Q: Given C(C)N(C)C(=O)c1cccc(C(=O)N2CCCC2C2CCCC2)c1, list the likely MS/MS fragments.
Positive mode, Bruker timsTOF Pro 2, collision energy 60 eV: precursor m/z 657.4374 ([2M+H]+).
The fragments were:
133.029 6% | 190.087 100% | 207.114 7% | 270.148 5% | 329.224 69%
CCS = 256.3
